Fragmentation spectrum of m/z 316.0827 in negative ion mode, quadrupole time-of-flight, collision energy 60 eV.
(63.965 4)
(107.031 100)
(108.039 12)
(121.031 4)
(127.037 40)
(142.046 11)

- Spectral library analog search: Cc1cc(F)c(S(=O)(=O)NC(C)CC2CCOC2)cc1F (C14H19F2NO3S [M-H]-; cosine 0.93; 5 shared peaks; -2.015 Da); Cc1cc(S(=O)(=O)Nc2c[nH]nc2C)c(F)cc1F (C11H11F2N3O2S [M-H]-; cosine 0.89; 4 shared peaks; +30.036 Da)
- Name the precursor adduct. [M-H]-
- Neutral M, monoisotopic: 317.0897
- Possible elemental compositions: C14H17F2NO3S (+0.8 ppm), C11H18F3NO4S (-2.8 ppm), C9H12FN7O5 (+5.0 ppm); 54 CHNOPSFCl formulas within 10 ppm
- Molecular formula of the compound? C14H17F2NO3S
- Which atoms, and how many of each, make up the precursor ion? C14H16F2NO3S-
- Groups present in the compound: sulfonamide; benzene ring; aryl fluoride
- 2D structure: C1C2CCC(O2)C1CNS(=O)(=O)c1cc(F)c(C)cc1F
